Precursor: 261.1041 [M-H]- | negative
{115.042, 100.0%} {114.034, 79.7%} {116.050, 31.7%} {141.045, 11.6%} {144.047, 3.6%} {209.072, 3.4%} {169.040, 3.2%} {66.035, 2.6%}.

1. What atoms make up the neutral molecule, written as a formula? C14H15FN2O2
2. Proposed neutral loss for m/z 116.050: C6H8FNO2
3. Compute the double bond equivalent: 8
4. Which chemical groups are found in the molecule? amide; alcohol; benzene ring; indole; pyrrolidine
5. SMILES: O=C(c1ccc2cc[nH]c2c1)N1CC(F)CC1CO
6. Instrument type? Bruker timsTOF Pro 2
7. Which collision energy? 60 eV
8. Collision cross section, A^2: 160.8
